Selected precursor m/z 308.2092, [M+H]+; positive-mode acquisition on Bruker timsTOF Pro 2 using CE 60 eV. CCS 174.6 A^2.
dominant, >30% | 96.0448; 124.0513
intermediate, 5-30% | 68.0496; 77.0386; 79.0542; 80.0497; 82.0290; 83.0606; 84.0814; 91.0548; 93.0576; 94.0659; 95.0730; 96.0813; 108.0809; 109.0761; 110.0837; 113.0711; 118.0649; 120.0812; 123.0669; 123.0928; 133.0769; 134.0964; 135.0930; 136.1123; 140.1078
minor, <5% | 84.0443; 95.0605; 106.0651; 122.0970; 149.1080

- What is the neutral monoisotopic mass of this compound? 307.2008
- Formula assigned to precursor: C15H26N5O2+
- Which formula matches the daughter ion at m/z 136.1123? C9H14N+
- What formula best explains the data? C15H25N5O2
- Output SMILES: COC1CCN(C2CCCC2NC(=O)c2nnn(C)c2C)C1
